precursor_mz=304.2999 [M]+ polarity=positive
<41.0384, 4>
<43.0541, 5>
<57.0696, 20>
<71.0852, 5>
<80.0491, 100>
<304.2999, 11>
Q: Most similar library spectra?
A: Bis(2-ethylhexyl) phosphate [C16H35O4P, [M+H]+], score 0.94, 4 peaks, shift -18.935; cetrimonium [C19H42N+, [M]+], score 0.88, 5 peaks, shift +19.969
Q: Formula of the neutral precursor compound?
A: C21H38N+
Q: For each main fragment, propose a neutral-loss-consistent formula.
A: 80.0491 C5H6N+; 71.0852 C5H11+; 57.0696 C4H9+; 43.0541 C3H7+; 41.0384 C3H5+
Q: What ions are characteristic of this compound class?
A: 57.0696 = butyl cation
Q: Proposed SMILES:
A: CCCCCCCCCCCCCCCC[n+]1ccccc1
Q: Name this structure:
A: Cetylpyridinium
Q: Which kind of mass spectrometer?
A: Orbitrap ID-X
Q: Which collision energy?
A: NCE 45%
